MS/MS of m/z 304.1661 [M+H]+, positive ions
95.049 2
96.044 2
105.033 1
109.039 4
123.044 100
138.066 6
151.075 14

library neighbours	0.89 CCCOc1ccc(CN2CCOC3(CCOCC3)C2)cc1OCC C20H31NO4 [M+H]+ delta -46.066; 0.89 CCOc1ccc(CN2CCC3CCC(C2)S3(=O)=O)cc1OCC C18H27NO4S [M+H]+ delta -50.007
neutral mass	303.1583
formula	C16H21N3O3
smiles	n1c(NCc2ccc(OCC)c(OCC)c2)[nH]c(C)cc1=O
instrument	Orbitrap ID-X
collision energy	60% (normalized)
